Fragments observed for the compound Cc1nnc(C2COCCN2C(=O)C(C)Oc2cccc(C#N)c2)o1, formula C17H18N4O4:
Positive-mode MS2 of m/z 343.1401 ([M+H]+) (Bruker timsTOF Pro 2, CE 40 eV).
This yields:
85.0396; 34 = C3H5N2O+ / 86.0599; 100 = C4H8NO+ / 91.0547; 8 = C7H7+ / 102.0342; 9 = C7H4N+ / 103.0545; 3 = C8H7+ / 112.0764; 24 = C6H10NO+ / 116.0498; 5 = C8H6N+ / 118.0655; 24 = C8H8N+ / 119.0492; 4 = C8H7O+ / 128.0500; 4 = C9H6N+ / 141.0788; 11 / 146.0603; 92 = C9H8NO+
